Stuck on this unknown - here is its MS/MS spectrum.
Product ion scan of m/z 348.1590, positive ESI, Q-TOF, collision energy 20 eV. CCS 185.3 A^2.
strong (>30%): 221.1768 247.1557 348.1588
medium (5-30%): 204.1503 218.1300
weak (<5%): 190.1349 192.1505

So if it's [M+H]+, the molecule itself is 348.1590 - 1.0073 = 347.1517 Da.
formula_candidates=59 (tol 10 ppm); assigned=C17H22ClN5O; error=+1.3 ppm; rdbe=9
Product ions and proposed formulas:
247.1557 C13H19N4O+, loss of C4H4ClN
221.1768 C12H21N4+, loss of C5H2ClNO
204.1503 C12H18N3+, loss of C5H5ClN2O
Substructure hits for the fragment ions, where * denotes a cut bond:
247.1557 *C(=O)N1CC(c2nc(C(C)C)n[nH]2)C(C2CC2)C1
221.1768 *N1CC(c2nc(C(C)C)n[nH]2)C(C2CC2)C1
204.1503 *CC(c1nc(C(C)C)n[nH]1)C(C*)C1CC1
Here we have 5-[(3R,4R)-1-(4-chloro-1H-pyrrole-2-carbonyl)-4-cyclopropylpyrrolidin-3-yl]-3-(propan-2-yl)-1H-1,2,4-triazole, C17H22ClN5O, whose SMILES is c1(C(C)C)n[nH]c(C2CN(C(=O)c3cc(Cl)c[nH]3)CC2C2CC2)n1.
